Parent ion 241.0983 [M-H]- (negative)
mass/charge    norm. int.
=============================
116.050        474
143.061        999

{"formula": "C14H14N2O2", "groups": "carboxylic acid, benzene ring, pyrazole", "name": "2-(4-phenyl-1H-pyrazol-1-yl)cyclobutane-1-carboxylic acid", "smiles": "O=C(O)C1CCC1n1cc(-c2ccccc2)cn1", "instrument": "Orbitrap ID-X", "collision_energy": "60% (normalized)"}
